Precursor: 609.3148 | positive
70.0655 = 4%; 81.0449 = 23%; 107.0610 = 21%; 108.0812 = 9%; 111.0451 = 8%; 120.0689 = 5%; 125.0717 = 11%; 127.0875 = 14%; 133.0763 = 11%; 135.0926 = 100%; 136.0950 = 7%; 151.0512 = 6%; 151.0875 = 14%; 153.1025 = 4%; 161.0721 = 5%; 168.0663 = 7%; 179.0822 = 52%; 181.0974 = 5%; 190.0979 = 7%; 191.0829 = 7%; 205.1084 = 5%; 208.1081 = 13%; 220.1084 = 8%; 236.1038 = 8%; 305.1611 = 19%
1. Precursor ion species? [2M+H]+
2. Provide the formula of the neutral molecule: C15H20N4O3
3. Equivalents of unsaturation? 8
4. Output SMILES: O=C(C1CCCOC1c1cn[nH]c1)N1CC(=O)N(C2CC2)C1
5. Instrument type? Bruker timsTOF Pro 2
6. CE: 60 eV
7. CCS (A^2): 241.1
